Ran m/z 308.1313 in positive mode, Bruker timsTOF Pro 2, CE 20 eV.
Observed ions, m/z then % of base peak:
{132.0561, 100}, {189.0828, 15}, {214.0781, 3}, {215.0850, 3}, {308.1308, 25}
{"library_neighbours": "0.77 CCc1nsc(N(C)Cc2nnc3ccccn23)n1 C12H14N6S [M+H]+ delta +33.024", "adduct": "[M+H]+", "formula": "C17H14FN5", "smiles": "CN(Cc1nnc2ccccn12)c1ccc2ccc(F)cc2n1"}
